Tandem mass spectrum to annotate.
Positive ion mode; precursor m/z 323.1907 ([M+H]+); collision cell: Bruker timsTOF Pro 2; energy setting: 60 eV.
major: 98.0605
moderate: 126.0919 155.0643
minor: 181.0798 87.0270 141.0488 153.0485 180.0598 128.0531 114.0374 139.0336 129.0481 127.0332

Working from [M+H]+: M = 323.1907 - 1.0073 = 322.1834 Da.
23 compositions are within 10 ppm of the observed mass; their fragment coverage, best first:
C16H26N4OS +2.1 ppm, 100%
C13H27FN4O2S -1.4 ppm, 95%
C14H31N2O2PS -3.0 ppm, 94%
C15H28ClFN2O2 +3.4 ppm, 94%
C14H28FN2O3P +3.9 ppm, 94%
The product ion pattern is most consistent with C16H26N4OS (mass error +2.1 ppm, RDBE 6).
Assigned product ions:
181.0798 C9H13N2S+, loss of C7H14N2O
155.0643 C7H11N2S+, loss of C9H16N2O
126.0919 C7H12NO+, loss of C9H15N3S
98.0605 C5H8NO+, loss of C11H19N3S
Product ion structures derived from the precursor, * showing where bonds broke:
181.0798 *CCN(CC*)c1nc(C)c(C)s1
126.0919 *CCNC(=O)C1CCC1
98.0605 *NC(=O)C1CCC1
With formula C16H26N4OS, the structure that explains the spectrum is Cc1sc(N2CCN(CCNC(=O)C3CCC3)CC2)nc1C.
